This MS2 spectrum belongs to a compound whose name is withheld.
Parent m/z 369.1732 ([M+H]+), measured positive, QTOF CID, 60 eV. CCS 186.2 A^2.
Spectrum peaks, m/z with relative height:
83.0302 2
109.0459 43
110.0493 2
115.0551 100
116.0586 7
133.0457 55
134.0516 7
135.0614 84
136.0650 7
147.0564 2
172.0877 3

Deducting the [M+H]+ adduct from the precursor gives 369.1732 - 1.0073 = 368.1659 Da.
Formula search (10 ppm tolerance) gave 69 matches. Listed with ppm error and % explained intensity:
C17H22F2N4O3 -0.2 ppm, 100%
C18H26FN2O3P -1.6 ppm, 100%
C19H26ClFN2O2 -2.1 ppm, 100%
C20H21FN4O2 +2.9 ppm, 100%
Spectrum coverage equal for C20H21FN4O2 and C17H22F2N4O3. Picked C20H21FN4O2, +2.9 ppm, RDBE 12.
Interpretation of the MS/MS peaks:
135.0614 C9H8F+, loss of C11H14N4O2
133.0457 C9H6F+, loss of C11H16N4O2
109.0459 C7H6F+, loss of C13H16N4O2; fluorobenzyl
Fragment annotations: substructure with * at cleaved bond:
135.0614 *C1(c2cccc(F)c2)CC1
133.0457 *C1(c2cccc(F)c2)CC1
Final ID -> NC(=O)c1cccnc1N1CCN(C(=O)C2(c3cccc(F)c3)CC2)CC1 | C20H21FN4O2
